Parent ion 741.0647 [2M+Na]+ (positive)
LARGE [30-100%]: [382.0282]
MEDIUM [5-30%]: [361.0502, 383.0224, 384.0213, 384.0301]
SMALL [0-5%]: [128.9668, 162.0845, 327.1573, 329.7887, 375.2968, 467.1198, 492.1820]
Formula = C14H12F3N3OS2
Smiles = CCc1cc2c(=O)n(Cc3sc(C)nc3C(F)(F)F)cnc2s1
Instrument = Bruker timsTOF Pro 2
Collision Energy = 20 eV
Ccs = 236.3
